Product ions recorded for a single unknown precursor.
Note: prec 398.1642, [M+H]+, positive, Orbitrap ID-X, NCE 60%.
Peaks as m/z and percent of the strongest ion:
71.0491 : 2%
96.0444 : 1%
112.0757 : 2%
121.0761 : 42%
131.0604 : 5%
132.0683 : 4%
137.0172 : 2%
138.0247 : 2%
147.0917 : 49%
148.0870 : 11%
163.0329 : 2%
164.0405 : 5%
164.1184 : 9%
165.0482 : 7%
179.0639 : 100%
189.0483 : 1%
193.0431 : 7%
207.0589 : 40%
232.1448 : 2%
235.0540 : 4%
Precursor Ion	C20H24N5O2S+
Fragments	207.0589 C10H11N2OS+; 179.0639 C9H11N2S+; 148.0870 C8H10N3+; 147.0917 C9H11N2+; 121.0761 C7H9N2+
Formula	C20H23N5O2S
Smiles	O=C(CCCN1C(=O)CSc2ncccc21)N1CCN(c2ccccn2)CC1
Name	1-{4-OXO-4-[4-(PYRIDIN-2-YL)PIPERAZIN-1-YL]BUTYL}-1H,2H,3H-PYRIDO[2,3-B][1,4]THIAZIN-2-ONE
